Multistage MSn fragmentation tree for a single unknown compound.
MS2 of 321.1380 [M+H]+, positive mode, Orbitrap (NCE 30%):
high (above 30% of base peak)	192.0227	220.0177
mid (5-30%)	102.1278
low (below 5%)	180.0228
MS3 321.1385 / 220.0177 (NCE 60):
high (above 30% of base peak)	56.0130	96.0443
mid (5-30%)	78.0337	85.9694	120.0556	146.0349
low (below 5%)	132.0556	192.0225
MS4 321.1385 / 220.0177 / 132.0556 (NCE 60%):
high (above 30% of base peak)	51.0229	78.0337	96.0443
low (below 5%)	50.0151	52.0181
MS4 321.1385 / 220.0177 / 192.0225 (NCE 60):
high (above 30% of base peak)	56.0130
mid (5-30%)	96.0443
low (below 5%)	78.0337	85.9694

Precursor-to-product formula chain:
C15H21N4O2S+, minus C6H15N gives C9H6N3O2S+, minus CO gives C8H6N3OS+
Formula: C15H20N4O2S. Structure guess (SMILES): CC(C)N(C(=O)CSc1nc(=O)n2ccccc2n1)C(C)C.
